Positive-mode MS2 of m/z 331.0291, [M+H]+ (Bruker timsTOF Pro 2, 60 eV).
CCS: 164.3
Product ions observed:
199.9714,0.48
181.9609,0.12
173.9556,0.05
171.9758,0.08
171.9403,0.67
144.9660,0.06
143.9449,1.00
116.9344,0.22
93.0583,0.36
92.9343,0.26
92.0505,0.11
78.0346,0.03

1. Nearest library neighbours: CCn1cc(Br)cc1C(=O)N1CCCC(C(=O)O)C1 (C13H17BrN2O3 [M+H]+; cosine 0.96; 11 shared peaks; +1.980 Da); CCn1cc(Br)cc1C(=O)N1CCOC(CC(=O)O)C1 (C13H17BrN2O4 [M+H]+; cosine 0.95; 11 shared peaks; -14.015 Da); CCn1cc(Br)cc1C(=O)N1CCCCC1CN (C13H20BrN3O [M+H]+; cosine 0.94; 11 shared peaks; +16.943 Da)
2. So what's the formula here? C12H15BrN2O4
3. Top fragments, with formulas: 199.9714 C7H7BrNO+; 181.9609 C7H5BrN+; 173.9556 C5H5BrNO+; 171.9758 C6H7BrN+; 171.9403 C5H3BrNO+; 143.9449 C4H3BrN+; 93.0583 C6H7N+; 92.0505 C6H6N+
4. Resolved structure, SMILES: CCn1cc(Br)cc1C(=O)N1CCOCC1C(=O)O
